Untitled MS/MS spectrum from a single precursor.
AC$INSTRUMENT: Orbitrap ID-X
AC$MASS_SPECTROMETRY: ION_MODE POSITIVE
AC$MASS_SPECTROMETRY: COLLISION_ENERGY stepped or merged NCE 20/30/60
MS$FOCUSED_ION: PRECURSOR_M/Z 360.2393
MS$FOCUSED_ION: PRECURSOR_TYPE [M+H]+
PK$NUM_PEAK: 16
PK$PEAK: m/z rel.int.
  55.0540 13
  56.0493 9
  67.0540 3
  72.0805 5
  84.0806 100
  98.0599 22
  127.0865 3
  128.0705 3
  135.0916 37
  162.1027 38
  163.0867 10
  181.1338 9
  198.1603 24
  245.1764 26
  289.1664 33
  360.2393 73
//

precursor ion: C19H30N5O2+
neutral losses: C4H9N (pyrrolidine) to 289.1664
formula: C19H29N5O2
rdbe: 8
groups: amide, urea, piperidine, pyrrolidine, pyrazole
smiles: O=C(Cc1n[nH]c2c1CCCC2)NC1CCCN(C(=O)N2CCCC2)C1
